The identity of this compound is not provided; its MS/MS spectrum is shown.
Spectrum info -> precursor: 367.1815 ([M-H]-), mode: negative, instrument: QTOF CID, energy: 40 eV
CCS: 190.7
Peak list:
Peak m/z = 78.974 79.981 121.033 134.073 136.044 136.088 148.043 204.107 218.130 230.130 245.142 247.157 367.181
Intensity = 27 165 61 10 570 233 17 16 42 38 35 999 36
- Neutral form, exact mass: 368.1882
- What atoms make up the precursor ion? C17H27N4O3S-
- Major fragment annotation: 247.157 C13H19N4O-, 136.088 C7H10N3-, 136.044 C4H10NO2S-, 121.033 C4H9O2S-, 79.981 H2NO2S-
- Deduce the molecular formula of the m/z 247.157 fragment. C13H19N4O-
- Neutral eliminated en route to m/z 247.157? C4H8O2S
- Formula: C17H28N4O3S
- Sum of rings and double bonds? 6
- What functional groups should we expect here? amide; sulfonamide; piperidine; pyrazole
- Top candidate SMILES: CCCCS(=O)(=O)N1CCC(C(=O)Nc2c3c(nn2C)CCC3)CC1
- Compound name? 1-(butane-1-sulfonyl)-N-{2-methyl-2H,4H,5H,6H-cyclopenta[c]pyrazol-3-yl}piperidine-4-carboxamide
